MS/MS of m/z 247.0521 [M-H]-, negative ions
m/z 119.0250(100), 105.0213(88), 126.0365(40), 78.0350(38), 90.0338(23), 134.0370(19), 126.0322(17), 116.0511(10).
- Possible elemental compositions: C12H9FN2O3 (-1.4 ppm), C7H10ClFN6O (+2.1 ppm), C9H16ClF3S (-7.9 ppm), C10H14FO4P (-8.1 ppm); 27 CHNOPSFCl formulas within 10 ppm
- From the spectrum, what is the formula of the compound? C12H9FN2O3
- Assign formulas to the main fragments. 126.0365 C6H5FNO-; 119.0250 C6H3N2O-; 105.0213 C6H3NO-; 90.0338 C6H4N-; 78.0350 C5H4N-
- What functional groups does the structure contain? amide, phenol, benzene ring, pyridine, aryl fluoride
- Candidate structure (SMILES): O=C(Nc1cccc(O)c1F)c1ncccc1O
- MS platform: Bruker timsTOF Pro 2
- Collision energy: 60 eV
- Collision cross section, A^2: 158.9
